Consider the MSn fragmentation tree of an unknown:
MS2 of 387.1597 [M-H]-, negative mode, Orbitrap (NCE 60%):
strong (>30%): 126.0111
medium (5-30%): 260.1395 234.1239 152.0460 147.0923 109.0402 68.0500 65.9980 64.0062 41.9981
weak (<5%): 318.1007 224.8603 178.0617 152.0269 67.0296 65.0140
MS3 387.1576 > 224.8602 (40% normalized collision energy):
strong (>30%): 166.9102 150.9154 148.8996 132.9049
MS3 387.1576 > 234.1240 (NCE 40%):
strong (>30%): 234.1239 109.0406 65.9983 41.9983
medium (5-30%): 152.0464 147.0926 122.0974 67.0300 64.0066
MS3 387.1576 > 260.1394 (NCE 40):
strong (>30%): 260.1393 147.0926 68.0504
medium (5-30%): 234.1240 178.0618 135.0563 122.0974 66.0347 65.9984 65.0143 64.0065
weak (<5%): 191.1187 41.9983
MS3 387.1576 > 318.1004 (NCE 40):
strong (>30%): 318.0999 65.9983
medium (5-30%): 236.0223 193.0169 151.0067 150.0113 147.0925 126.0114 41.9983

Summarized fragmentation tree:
C20H24ClN4O2- -(C8H8ClN)-> C12H16N3O2-
C20H24ClN4O2- -(C6H6ClN)-> C14H18N3O2-
C20H24ClN4O2- -(C4H7N)-> C16H17ClN3O2-
Q: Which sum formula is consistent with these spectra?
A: C20H25ClN4O2
Q: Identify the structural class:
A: Organoheterocyclic compounds > Diazinanes > Piperazines
Q: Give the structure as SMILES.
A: c1(=O)[nH]c(N2CCN(c3cccc(Cl)c3)CC2)cc(=O)n1C1CCCCC1
